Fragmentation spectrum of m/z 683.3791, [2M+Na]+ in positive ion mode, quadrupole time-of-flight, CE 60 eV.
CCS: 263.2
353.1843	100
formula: C19H26N2O3
fragments: 353.1843 C19H26N2NaO3+
